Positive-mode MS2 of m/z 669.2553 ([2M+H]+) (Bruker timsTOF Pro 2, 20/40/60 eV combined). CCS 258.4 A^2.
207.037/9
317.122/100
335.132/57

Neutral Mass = 334.1241
Formula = C16H16F2N4O2
Rdbe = 10
